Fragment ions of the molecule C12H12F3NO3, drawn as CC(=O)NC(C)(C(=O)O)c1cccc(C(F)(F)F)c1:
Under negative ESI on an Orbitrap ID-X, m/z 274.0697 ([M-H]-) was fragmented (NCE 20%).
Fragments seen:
Ion m/z:
41.998; 84.045; 145.027; 187.073; 215.056; 228.063; 230.079
Rel. Int.:
4; 3; 3; 9; 3; 8; 100
annotation:
CNO-; C4H6NO-; C7H4F3-; -; C10H8F3NO-; C11H9F3NO-; C11H11F3NO-
